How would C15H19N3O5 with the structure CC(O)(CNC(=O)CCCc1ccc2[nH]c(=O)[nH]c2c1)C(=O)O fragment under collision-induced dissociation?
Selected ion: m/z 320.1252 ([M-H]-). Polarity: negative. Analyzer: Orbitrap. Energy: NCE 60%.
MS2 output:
- above 30% of base peak: 72.0450 118.0506 146.0481 159.0558
- 5-30%: 41.9981 58.0294 70.0293 98.0243 114.0556 147.0559 201.0664 218.0930
